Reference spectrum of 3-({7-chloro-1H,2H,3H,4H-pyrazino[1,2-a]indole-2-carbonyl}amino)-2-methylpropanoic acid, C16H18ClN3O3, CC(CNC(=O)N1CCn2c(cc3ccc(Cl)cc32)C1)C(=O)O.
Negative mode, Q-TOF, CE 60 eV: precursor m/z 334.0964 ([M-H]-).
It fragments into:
102.0567;0.192 <C4H8NO2->
150.0130;0.136 <C8H5ClN->
163.0191;1.000
